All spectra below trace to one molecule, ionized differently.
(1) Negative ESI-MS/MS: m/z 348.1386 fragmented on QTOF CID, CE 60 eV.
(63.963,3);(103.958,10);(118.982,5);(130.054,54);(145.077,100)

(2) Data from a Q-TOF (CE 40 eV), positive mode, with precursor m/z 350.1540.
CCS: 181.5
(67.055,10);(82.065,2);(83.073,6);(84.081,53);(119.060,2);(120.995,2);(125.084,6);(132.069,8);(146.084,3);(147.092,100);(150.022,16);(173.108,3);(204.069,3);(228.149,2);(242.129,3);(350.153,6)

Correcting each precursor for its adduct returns 349.1459 from 348.1386 as [M-H]-; 349.1467 from 350.1540 as [M+H]+.
Question: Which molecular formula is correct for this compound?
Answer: C17H23N3O3S
Question: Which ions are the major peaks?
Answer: from the [M+H]+ precursor, 150.022 C4H8NO3S+; 147.092 C9H11N2+; 132.069 C8H8N2+; 84.081 C5H10N+; 67.055 C5H7+
Question: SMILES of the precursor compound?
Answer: CCc1nc2ccccc2n1C1CCN(C(=O)CS(C)(=O)=O)CC1
